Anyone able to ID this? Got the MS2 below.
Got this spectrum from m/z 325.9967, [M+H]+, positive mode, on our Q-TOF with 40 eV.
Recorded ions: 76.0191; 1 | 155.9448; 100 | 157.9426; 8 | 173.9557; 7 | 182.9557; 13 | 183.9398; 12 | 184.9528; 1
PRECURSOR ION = C12H13BrN3OS+
FORMULA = C12H12BrN3OS
GROUPS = amide, pyridine, thiazole, aryl bromide
SMILES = O=C(c1ccc(Br)cn1)N(CC)c1nc(C)cs1
